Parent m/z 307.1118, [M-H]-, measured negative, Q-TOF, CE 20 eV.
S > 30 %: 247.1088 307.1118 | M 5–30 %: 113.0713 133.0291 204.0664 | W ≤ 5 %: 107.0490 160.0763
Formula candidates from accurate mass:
C15H20N2O3S (-1.3 ppm), C13H17FN6S (-9.3 ppm), C7H16F4N6O3 (-9.5 ppm); 42 CHNOPSFCl formulas within 10 ppm
Based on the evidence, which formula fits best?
C15H20N2O3S
Which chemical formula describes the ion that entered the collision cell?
C15H19N2O3S-
Fragmentation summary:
247.1088 C13H15N2O3-; 204.0664 C11H10NO3-; 160.0763 C10H10NO-; 133.0291 C8H5O2-; 113.0713 C5H9N2O-
Precursor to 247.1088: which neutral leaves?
C2H4S
Inferred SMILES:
CC(NC(=O)Cc1ccccc1O)C(=O)N1CCSCC1
Proper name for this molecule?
2-(2-hydroxyphenyl)-N-[1-oxo-1-(thiomorpholin-4-yl)propan-2-yl]acetamide
